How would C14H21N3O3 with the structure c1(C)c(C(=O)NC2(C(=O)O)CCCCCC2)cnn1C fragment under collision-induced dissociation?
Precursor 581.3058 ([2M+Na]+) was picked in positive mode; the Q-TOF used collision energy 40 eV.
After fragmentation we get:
<peaks>
#1 134.0945,0.09
#2 162.0646,0.17
#3 163.0746,0.03
#4 302.1480,1.00
</peaks>
